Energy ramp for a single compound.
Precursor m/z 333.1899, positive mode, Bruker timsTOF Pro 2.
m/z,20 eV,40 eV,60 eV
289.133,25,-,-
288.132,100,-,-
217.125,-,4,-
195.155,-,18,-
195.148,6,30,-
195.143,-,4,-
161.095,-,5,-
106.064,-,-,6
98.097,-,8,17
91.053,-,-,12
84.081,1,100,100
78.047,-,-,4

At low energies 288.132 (C13H19N3NaO3+) dominates the spectrum; 84.081 (C5H10N+) does so at high energies.
ADDUCT: [M+Na]+
FRAGMENTS: 288.132 C13H19N3NaO3+; 195.148 C11H19N2O+; 98.097 C6H12N+; 84.081 C5H10N+
FORMULA: C15H26N4O3
SMILES: CCNC(=O)NC(=O)CN1CCCCC1C(=O)N1CCCC1
